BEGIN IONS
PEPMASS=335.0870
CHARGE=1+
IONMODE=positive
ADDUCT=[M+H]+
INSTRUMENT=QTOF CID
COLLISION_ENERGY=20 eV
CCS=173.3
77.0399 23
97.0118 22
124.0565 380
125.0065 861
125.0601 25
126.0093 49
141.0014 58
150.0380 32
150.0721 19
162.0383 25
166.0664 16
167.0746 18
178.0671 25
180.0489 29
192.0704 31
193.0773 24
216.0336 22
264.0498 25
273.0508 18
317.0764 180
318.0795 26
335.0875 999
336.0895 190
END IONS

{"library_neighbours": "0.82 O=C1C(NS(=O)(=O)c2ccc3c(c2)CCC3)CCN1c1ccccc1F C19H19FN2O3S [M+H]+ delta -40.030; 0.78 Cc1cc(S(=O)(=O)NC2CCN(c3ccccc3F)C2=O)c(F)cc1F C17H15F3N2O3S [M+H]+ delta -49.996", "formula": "C16H15FN2O3S", "groups": "lactam, sulfonamide, benzene ring, aryl fluoride", "smiles": "O=C1C(NS(=O)(=O)c2ccccc2)CCN1c1ccccc1F"}
